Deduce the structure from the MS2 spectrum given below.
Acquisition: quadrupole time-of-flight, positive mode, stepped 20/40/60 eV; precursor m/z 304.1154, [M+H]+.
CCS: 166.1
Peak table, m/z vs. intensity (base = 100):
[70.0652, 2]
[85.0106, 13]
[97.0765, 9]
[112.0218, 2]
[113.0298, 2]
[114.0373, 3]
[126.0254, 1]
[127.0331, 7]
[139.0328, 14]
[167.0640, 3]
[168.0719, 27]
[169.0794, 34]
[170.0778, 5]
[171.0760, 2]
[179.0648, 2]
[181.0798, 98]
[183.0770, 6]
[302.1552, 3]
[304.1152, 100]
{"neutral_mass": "303.1075", "precursor_ion": "C12H22N3O2S2+", "fragments": "181.0798 C9H13N2S+, 169.0794 C8H13N2S+, 168.0719 C8H12N2S+, 139.0328 C6H7N2S+, 127.0331 C5H7N2S+", "formula": "C12H21N3O2S2", "rdbe": "4", "groups": "sulfonamide; pyrrolidine; thiazole", "smiles": "CCCS(=O)(=O)NCCc1csc(N2CCCC2)n1"}
